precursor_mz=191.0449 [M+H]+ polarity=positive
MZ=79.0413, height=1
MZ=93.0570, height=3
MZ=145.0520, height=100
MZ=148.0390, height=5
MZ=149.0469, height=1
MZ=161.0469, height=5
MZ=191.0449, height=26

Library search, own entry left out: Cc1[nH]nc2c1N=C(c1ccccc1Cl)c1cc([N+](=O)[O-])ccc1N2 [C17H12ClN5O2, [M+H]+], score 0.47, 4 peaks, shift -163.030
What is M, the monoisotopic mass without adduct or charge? 190.0378
Suggest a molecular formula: C9H6N2O3
Major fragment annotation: 145.0520 C9H7NO+
Losses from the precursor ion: NO2 (a nitro radical) to 145.0520
Assigned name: Nitroxoline
2D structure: O=[N+]([O-])c1ccc(O)c2ncccc12
MS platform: Orbitrap ID-X
Collision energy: 30% (normalized)
